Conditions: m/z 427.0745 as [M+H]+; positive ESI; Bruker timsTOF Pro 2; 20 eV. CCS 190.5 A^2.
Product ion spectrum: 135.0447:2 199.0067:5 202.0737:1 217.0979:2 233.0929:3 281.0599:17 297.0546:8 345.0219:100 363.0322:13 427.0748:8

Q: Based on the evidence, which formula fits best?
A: C16H18N4O6S2
Q: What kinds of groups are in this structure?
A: methoxy, benzene ring, pyrazole
Q: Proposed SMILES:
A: COc1cc(OC)c(S(=O)(=O)n2ccc(C)n2)cc1S(=O)(=O)n1ccc(C)n1
